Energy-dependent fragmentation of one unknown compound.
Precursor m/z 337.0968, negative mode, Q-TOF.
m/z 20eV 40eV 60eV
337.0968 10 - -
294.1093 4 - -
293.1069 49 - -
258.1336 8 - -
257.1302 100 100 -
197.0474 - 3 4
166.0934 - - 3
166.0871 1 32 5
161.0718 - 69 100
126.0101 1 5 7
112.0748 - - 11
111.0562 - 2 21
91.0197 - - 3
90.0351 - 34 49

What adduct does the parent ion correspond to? [M-H]-
Assigned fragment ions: 293.1069 C15H18ClN2O2-; 257.1302 C15H17N2O2-; 166.0871 C9H12NO2-; 112.0748 C6H10NO-; 111.0562 C5H7N2O-; 90.0351 C6H4N-
Neutral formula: C16H19ClN2O4
Tentative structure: CC(NC(=O)C1CCCC1)C(=O)Nc1ccc(Cl)c(C(=O)O)c1
